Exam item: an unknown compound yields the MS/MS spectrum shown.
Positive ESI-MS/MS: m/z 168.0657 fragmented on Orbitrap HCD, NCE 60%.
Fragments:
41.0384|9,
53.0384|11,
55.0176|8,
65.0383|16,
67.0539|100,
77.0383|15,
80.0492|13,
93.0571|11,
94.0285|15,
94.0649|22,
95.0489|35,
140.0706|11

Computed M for [M+H]+: 168.0657 - 1.0073 = 167.0584
Q: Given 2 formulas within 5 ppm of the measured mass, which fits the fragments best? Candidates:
C8H9NO3 +1.1 ppm, 100%
C6H11F2NS +2.4 ppm, 45%
m/z 94.0285 is explained by C8H9NO3 as C5H4NO+; no subformula of C6H11F2NS matches it.
Selected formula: C8H9NO3 (error +1.1 ppm, RDBE 5).
Main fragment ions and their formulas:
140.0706 C7H10NO2+, loss of carbon monoxide (CO)
94.0649 C6H8N+, loss of C2H2O3
94.0285 C5H4NO+, loss of C3H6O2 (methyl acetate or propionic acid)
93.0571 C6H7N+, loss of C2H3O3
80.0492 C5H6N+, loss of C3H4O3
Fragment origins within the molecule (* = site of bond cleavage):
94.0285 *c1c[nH]c(=O)c(*)c1
In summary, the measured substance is CCc1c[nH]c(=O)c(C(=O)O)c1, of composition C8H9NO3.
